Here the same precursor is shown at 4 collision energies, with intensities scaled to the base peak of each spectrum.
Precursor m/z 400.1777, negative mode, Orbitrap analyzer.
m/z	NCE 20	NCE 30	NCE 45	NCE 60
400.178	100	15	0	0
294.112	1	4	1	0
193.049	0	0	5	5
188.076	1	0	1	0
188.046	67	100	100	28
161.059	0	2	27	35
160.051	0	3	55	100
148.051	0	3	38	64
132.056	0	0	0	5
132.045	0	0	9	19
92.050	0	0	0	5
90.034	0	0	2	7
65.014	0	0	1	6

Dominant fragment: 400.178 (C23H22N5O2-) at low energy, 160.051 (C8H6N3O-) at high energy.
adduct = [M-H]-
formula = C23H23N5O2
smiles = Cc1nc2cc[nH]n2c(=O)c1CC(=O)N(Cc1ccccc1)C(C)c1ccccn1
